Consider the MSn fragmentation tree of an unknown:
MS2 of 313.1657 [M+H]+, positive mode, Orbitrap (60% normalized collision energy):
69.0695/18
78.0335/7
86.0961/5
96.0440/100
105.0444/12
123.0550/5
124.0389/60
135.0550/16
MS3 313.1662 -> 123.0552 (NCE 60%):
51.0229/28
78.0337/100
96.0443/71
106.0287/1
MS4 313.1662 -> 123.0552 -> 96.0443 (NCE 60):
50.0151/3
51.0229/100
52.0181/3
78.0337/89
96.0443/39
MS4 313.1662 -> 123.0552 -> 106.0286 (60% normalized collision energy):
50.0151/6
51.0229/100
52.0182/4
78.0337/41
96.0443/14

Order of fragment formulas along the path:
C17H21N4O2+ -(C11H14N2O)-> C6H7N2O+ -(CHN)-> C5H6NO+
C17H21N4O2+ -(C11H14N2O)-> C6H7N2O+ -(H3N)-> C6H4NO+
Formula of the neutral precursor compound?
C17H20N4O2
Any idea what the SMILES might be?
O=C(NCCCCCNC(=O)c1ccccn1)c1ccccn1
What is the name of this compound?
N,N'-pentane-1,5-diyldipyridine-2-carboxamide
